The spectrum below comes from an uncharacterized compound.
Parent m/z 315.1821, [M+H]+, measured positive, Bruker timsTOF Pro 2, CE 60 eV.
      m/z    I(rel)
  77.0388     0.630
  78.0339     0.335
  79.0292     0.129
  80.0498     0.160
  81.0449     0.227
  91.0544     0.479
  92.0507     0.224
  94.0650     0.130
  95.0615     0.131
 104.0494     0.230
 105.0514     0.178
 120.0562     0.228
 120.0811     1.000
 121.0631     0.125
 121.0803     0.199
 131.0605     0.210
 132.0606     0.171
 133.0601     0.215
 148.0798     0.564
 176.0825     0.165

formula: C17H22N4O2
smiles: C#CC(NC(=O)c1ccc(N2CCCC2)nn1)C1CCOCC1
